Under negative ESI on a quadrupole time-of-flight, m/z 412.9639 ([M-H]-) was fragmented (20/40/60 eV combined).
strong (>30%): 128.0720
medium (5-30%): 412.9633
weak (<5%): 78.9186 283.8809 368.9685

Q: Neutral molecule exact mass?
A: 413.9707
Q: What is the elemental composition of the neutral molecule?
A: C15H15BrN2O3S2
Q: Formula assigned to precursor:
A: C15H14BrN2O3S2-
Q: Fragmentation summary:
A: 128.0720 C6H10NO2-; 78.9186 Br-
Q: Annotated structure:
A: O=C(O)C1CCCN(C(=O)Cc2csc(-c3cc(Br)cs3)n2)C1
